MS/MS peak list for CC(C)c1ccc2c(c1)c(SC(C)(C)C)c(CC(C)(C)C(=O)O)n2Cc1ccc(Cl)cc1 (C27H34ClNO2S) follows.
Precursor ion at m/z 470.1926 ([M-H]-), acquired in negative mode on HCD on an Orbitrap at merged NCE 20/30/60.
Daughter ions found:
above 30% of base peak:
258.1312 [C16H20NS-] / 395.1101 / 470.1910 [C27H33ClNO2S-]
5-30%:
89.0428 [C4H9S-] / 284.1105 [C17H18NOS-] / 368.1230 [C22H23ClNS-] / 369.1306 / 380.0866 [C22H19ClNOS-] / 452.1804 [C27H31ClNOS-]
below 5%:
84.0087 / 244.1156 [C15H18NS-] / 385.0822
